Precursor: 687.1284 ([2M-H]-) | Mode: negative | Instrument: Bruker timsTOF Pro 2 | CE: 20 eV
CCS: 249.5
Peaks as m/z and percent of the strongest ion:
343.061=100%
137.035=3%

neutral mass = 344.0676
formula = C16H13ClN4O3
smiles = O=C(NCCc1nc(-c2cccc(Cl)c2)no1)c1ccc(O)nc1
name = N-{2-[3-(3-chlorophenyl)-1,2,4-oxadiazol-5-yl]ethyl}-6-hydroxypyridine-3-carboxamide
